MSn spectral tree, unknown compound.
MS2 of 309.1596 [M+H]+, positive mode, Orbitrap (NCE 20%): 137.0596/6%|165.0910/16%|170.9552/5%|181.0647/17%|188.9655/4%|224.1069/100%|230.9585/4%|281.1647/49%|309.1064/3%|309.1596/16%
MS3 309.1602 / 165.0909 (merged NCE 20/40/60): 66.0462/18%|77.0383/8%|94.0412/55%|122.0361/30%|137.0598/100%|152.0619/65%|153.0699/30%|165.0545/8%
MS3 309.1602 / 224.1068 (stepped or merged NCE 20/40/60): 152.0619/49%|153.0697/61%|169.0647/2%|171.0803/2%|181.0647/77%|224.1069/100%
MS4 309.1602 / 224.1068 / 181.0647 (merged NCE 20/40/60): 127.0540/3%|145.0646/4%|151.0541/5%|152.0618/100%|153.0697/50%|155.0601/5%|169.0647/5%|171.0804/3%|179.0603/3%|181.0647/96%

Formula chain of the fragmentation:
C19H21N2O2+, minus C4H7NO gives C15H14NO+, minus C2H5N gives C13H9O+
{"formula": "C19H20N2O2", "smiles": "C(C)C1C(=O)NCCN1C(=O)c1ccc(-c2ccccc2)cc1", "name": "4-(biphenyl-4-ylcarbonyl)-3-ethylpiperazin-2-one"}
